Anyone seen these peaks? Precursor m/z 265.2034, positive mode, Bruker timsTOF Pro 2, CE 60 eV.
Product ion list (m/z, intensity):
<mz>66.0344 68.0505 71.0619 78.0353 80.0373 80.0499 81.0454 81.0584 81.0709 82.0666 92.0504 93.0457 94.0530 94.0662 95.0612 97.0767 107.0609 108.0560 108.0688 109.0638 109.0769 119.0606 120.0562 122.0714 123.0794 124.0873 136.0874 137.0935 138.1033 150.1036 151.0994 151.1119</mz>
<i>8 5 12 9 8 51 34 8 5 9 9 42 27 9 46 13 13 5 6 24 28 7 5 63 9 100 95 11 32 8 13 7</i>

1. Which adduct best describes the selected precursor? [M+H]+
2. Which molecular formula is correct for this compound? C14H24N4O
3. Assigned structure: CN(CCC1CCCO1)Cc1ccnc(N(C)C)n1
